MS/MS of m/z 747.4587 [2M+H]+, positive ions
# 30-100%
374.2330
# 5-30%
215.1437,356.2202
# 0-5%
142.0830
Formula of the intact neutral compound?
C22H31NO4
Which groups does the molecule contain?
carboxylic acid, amide, benzene ring
Compound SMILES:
CC1(C)CCC(C)(C)c2cc(C(=O)NCC3(C(=O)O)CCOCC3)ccc21
Known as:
4-{[(5,5,8,8-tetramethyl-5,6,7,8-tetrahydronaphthalen-2-yl)formamido]methyl}oxane-4-carboxylic acid
Instrument:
Bruker timsTOF Pro 2
Energy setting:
40 eV
Collision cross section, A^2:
284.2
